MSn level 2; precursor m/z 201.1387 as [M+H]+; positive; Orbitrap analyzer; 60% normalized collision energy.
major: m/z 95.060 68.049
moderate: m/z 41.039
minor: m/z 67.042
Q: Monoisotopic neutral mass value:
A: 200.1313
Q: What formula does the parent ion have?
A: C13H17N2+
Q: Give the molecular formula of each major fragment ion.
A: 95.060 C5H7N2+
Q: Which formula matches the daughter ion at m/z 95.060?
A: C5H7N2+
Q: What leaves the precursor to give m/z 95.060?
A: C8H10
Q: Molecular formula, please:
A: C13H16N2
Q: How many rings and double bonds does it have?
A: 7
Q: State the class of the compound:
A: Benzene and substituted derivatives / Xylenes
Q: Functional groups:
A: benzene ring; imidazole
Q: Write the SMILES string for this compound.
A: Cc1cccc(C(C)c2cnc[nH]2)c1C
Q: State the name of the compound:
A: 4-[(1S)-1-(2,3-dimethylphenyl)ethyl]-1H-imidazole
